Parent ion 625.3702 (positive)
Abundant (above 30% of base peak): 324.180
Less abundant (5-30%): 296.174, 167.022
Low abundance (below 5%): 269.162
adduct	[2M+Na]+
formula	C16H23N5O
precursor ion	C32H46N10NaO2+
fragments	324.180 C16H23N5NaO+
rdbe	8
smiles	c1ccc(-n2cnnn2)c(C(=O)N(CC)CC(CC)CC)c1
instrument	Bruker timsTOF Pro 2
collision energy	20/40/60 eV combined
ccs	247.4
